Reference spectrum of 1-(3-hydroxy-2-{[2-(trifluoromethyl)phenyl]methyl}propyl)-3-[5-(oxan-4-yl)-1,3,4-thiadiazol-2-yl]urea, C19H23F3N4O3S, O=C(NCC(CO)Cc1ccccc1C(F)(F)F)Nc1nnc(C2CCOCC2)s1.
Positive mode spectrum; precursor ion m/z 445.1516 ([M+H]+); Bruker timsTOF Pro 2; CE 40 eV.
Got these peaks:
168.0594=6;186.0700=100;188.0665=6;194.0388=6;194.0979=17;212.0494=74;214.0467=5;234.1104=28
CCS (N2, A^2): 205.3
